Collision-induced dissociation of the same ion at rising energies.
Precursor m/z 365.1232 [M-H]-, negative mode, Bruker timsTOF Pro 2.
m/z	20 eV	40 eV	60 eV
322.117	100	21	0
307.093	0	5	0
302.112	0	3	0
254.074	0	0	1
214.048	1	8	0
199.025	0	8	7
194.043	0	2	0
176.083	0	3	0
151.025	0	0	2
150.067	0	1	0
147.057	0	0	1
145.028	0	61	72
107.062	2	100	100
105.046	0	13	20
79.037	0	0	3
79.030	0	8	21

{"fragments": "322.117 C16H15F3N3O-; 145.028 C7H4F3-; 105.046 C6H5N2-; 79.030 C4H3N2-", "formula": "C17H17F3N4O2", "smiles": "CC(NC(=O)c1cnn2c1CCC2)(C(N)=O)c1cccc(C(F)(F)F)c1"}
